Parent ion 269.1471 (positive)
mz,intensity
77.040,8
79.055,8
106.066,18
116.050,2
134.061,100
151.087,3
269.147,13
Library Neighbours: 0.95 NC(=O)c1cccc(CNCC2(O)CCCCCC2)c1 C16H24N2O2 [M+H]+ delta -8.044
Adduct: [M+H]+
Formula: C14H18F2N2O
Precursor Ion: C14H19F2N2O+
Smiles: CC(NCc1cccc(C(N)=O)c1)C1CC(F)(F)C1
Instrument: Bruker timsTOF Pro 2
Collision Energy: 20/40/60 eV combined
